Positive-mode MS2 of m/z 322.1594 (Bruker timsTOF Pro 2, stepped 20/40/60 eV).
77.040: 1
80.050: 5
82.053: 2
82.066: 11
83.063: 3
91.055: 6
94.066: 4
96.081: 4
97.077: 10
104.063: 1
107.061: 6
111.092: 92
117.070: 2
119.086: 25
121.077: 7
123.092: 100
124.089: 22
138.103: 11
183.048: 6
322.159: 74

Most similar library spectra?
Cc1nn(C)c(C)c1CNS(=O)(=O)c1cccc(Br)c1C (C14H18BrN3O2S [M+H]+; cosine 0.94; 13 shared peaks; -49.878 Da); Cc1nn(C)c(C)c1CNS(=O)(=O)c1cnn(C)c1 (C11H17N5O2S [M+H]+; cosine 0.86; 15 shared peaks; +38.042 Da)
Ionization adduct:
[M+H]+
Enter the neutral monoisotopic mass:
321.1511
Assigned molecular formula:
C16H23N3O2S
Deduce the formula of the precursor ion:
C16H24N3O2S+
RDB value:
7
Output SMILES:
Cc1cc(C)c(S(=O)(=O)NCc2c(C)nn(C)c2C)c(C)c1
